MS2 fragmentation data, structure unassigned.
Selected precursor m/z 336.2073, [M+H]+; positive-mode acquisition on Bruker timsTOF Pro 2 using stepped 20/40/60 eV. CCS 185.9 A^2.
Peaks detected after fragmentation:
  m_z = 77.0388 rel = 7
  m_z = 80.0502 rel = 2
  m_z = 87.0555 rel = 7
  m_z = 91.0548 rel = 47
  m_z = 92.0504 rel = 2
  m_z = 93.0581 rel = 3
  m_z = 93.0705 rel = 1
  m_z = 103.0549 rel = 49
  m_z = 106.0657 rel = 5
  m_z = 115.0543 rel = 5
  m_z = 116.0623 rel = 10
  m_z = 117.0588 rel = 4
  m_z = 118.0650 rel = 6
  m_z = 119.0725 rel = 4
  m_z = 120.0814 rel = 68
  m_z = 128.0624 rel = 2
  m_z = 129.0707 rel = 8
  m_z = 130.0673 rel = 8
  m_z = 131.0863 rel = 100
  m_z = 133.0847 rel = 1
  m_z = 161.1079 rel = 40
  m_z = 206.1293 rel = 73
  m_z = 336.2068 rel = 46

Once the [M+H]+ adduct is accounted for, M = 336.2073 - 1.0073 = 335.2000 Da.
Taking C21H25N3O from the 20 candidates at 10 ppm (+0.8 ppm error, RDBE 11).
Reading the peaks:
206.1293 C11H16N3O+, loss of C10H10
131.0863 C10H11+, loss of C11H15N3O
120.0814 C8H10N+, loss of C13H16N2O
103.0549 C8H7+, loss of C13H19N3O
91.0548 C7H7+, loss of C14H19N3O
Annotated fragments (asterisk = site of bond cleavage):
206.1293 *NC(=O)CN1CCC(c2ccncc2)C1
131.0863 *C1(c2ccccc2)CCC1
Compound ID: N-(1-phenylcyclobutyl)-2-[3-(pyridin-4-yl)pyrrolidin-1-yl]acetamide; molecular formula C21H25N3O; SMILES c1cc(C2CCN(CC(=O)NC3(c4ccccc4)CCC3)C2)ccn1
